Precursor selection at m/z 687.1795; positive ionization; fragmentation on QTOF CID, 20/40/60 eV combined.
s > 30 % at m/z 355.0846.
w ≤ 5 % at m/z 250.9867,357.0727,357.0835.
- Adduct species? [2M+Na]+
- Neutral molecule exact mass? 332.0943
- Anyone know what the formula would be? C15H16N4O3S
